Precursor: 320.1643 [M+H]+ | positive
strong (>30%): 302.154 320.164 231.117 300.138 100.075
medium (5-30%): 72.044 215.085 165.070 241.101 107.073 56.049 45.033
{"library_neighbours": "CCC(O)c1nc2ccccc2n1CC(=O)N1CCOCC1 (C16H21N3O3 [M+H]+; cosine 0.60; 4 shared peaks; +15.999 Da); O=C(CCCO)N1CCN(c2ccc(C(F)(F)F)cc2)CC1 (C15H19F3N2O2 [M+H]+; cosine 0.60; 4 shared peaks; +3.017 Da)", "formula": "C21H21NO2", "precursor_ion": "C21H22NO2+", "fragments": "302.154 C21H20NO+, 215.085 C17H11+, 165.070 C13H9+, 100.075 C5H10NO+, 72.044 C3H6NO+", "instrument": "Orbitrap ID-X", "collision_energy": "NCE 20"}
